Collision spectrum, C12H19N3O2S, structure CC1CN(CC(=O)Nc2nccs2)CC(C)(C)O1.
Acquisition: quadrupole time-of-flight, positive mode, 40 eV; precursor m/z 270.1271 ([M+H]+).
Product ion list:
strong (>30%): 142.1230 [C8H16NO+] 112.1126 [C7H14N+]
medium (5-30%): 101.0173 [C3H5N2S+] 85.0891 [C5H11N+] 84.0814 [C5H10N+]
weak (<5%): 124.1126 [C8H14N+] 113.0174 [C4H5N2S+] 95.0860 [C7H11+] 86.0606 [C4H8NO+] 70.0656 [C4H8N+]
Collision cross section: 162.7
